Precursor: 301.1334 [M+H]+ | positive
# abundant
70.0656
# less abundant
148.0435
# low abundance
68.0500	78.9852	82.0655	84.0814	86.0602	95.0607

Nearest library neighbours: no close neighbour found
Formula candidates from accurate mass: C20H16N2O (-0.5 ppm), C12H20N4O3S (+1.7 ppm), C7H21ClN8OS (+4.6 ppm), C19H21ClO (-6.6 ppm), C12H23ClF2N2S (+7.6 ppm); 37 CHNOPSFCl formulas within 10 ppm
What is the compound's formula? C12H20N4O3S
Assigned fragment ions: 148.0435 C5H10NO2S+, 78.9852 CH3O2S+, 70.0656 C4H8N+
How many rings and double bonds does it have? 5
Which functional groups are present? amide; sulfonamide; pyrrolidine; pyrazole
Identify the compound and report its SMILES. CC(Cn1cccn1)NC(=O)C1CCCN1S(C)(=O)=O
MS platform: Bruker timsTOF Pro 2
Collision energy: 60 eV
Collision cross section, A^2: 161.0
